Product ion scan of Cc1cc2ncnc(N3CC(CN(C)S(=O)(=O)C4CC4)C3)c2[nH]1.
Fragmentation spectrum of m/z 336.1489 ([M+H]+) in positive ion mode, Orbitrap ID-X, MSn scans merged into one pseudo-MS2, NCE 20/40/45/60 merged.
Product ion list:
mass_to_charge=56.049 | h=11; mass_to_charge=78.034 | h=4; mass_to_charge=80.049 | h=8; mass_to_charge=105.045 | h=7; mass_to_charge=107.060 | h=15; mass_to_charge=132.056 | h=11; mass_to_charge=133.063 | h=6; mass_to_charge=134.071 | h=21; mass_to_charge=135.092 | h=5; mass_to_charge=160.087 | h=8; mass_to_charge=161.082 | h=100; mass_to_charge=172.087 | h=6; mass_to_charge=173.082 | h=20; mass_to_charge=187.098 | h=70; mass_to_charge=188.106 | h=6; mass_to_charge=336.149 | h=41
